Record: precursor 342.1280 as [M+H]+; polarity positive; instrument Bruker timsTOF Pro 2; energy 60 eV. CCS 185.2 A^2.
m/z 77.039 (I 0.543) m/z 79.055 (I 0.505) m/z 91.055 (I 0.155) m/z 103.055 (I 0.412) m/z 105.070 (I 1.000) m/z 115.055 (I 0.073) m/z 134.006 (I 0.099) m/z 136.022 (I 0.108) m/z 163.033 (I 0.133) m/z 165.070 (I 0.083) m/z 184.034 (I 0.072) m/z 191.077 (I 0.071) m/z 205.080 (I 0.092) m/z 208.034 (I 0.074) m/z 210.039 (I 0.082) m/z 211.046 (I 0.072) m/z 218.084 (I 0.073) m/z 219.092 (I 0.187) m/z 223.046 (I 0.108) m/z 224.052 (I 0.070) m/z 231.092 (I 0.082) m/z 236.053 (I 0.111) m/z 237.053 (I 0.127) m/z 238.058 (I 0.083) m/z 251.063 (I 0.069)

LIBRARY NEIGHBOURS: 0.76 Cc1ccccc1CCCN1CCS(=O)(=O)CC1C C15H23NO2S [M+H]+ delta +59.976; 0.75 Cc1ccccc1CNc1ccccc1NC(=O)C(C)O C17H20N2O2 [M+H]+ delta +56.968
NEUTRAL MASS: 341.1198
CANDIDATE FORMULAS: C13H22F2NO5P (+1.0 ppm), C13H14F3N7O (-1.4 ppm), C18H19N3O2S (+2.7 ppm); 67 CHNOPSFCl formulas within 10 ppm
FORMULA: C18H19N3O2S
FRAGMENTS: 105.070 C8H9+, 79.055 C6H7+, 77.039 C6H5+
RDBE: 11
NAME: N-{[3-(methoxymethyl)phenyl]methyl}-2-[3-(thiophen-3-yl)-1H-pyrazol-1-yl]acetamide
SMILES: COCc1cccc(CNC(=O)Cn2ccc(-c3ccsc3)n2)c1
